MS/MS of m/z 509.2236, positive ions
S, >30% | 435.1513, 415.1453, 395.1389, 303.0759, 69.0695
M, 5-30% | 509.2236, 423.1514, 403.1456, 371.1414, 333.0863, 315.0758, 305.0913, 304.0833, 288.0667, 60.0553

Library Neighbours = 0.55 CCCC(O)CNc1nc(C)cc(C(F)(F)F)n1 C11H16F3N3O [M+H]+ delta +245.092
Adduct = [M+H]+
Candidate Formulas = C24H31ClF2N6O2 (-0.4 ppm), C19H40Cl2FN4O4P (+2.9 ppm), C17H36ClF3N8S2 (+3.6 ppm), C27H32N4O4S (+3.7 ppm); 160 CHNOPSFCl formulas within 5 ppm
Formula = C24H31ClF2N6O2
Smiles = N1(c2ncc(Cl)c(Nc3ccc4c(c3)n(CCC(C)(C)O)c(=O)n4C)n2)CC(C)C(F)(F)C(C)C1
Instrument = Orbitrap ID-X
Collision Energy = NCE 45
